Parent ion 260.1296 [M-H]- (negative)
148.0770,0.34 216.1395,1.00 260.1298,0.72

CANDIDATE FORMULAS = C8H19N7OS (-1.2 ppm), C15H19NO3 (+1.5 ppm), C10H20ClN5O (+4.7 ppm); 9 CHNOPSFCl formulas within 10 ppm
FORMULA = C15H19NO3
NAME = 1-(3,4-dimethylbenzoyl)-3-methylpyrrolidine-3-carboxylic acid
SMILES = Cc1ccc(C(=O)N2CCC(C)(C(=O)O)C2)cc1C
INSTRUMENT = Bruker timsTOF Pro 2
COLLISION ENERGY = 20/40 eV combined
CCS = 170.2
